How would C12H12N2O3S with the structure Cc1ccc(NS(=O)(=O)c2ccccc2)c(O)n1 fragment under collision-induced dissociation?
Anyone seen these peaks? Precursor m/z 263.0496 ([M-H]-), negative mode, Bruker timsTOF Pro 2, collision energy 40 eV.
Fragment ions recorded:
63.963,2.6[O2S-] 77.040,29.1[C6H5-] 93.034,7.3[C6H5O-]
141.002,100.0[C6H5O2S-]
